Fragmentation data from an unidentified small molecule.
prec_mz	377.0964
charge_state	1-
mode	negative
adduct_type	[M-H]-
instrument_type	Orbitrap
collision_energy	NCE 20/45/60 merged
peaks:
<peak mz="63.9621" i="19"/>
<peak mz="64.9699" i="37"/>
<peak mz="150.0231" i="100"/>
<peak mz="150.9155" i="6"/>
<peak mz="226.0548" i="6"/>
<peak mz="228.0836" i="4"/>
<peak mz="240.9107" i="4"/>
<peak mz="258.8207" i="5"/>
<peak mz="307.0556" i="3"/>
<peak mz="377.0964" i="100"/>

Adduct [M-H]- -> M = 377.0964 + 1.0073 = 378.1037 Da
Of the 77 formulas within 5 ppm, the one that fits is C18H19FN2O4S (-3.4 ppm, RDBE 10).
Going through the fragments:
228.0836 C14H11FNO-, loss of C4H7NO3S
226.0548 C10H12NO3S-, loss of C8H6FNO
150.0231 C4H8NO3S-, loss of C14H10FNO
64.9699 HO2S-, loss of C18H17FN2O2
63.9621 O2S-, loss of C18H18FN2O2
Fragment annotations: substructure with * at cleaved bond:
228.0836 *c1cccc(C(=O)Nc2ccc(F)c(C)c2)c1
226.0548 *c1cccc(S(=O)(=O)NC2CCOC2)c1
150.0231 *S(=O)(=O)NC1CCOC1
Output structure c1cc(C(=O)Nc2ccc(F)c(C)c2)cc(S(=O)(=O)NC2CCOC2)c1, formula C18H19FN2O4S.
